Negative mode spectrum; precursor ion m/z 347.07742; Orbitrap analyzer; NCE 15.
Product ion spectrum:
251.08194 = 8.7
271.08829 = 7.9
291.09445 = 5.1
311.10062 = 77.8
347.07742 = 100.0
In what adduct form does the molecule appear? [M+Cl]-. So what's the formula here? C15H15F3N2O2. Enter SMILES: c1cccc2c1OC(C(F)(F)F)C(C(=O)NCCCC#N)C2.
